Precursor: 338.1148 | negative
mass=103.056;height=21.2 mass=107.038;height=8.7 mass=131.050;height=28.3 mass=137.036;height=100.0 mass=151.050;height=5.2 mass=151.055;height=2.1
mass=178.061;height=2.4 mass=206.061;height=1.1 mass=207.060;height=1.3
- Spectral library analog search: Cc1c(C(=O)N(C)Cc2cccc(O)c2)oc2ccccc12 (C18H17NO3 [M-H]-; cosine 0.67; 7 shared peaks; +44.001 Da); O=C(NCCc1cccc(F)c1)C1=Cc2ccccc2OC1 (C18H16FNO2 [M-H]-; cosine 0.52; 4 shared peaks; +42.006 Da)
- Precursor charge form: [M-H]-
- Suggest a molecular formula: C18H17N3O4
- Which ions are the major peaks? 151.050 C7H7N2O2-; 137.036 C6H5N2O2-; 131.050 C9H7O-; 107.038 C6H5NO-; 103.056 C8H7-
- Give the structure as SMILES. c12ccccc1c(C)c(C(=O)NCCNc1ccc([N+](=O)[O-])cc1)o2
- Identify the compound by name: 3-methyl-N-{2-[(4-nitrophenyl)amino]ethyl}-1-benzofuran-2-carboxamide
- Instrument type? Bruker timsTOF Pro 2
- Collision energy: 40 eV
- CCS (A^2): 186.9
